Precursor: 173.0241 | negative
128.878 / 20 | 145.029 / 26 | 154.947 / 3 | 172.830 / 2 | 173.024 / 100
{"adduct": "[M-H]-", "candidate_formulas": "C8H8F2S (-0.6 ppm), C10H6O3 (-1.8 ppm), C5H7ClN4O (+3.1 ppm)", "formula": "C10H6O3", "smiles": "C1(O)=CC(=O)C(=O)c2ccccc21", "name": "Lawsone", "main_family": "Balsaminaceae", "instrument": "Orbitrap ID-X", "collision_energy": "NCE 20"}
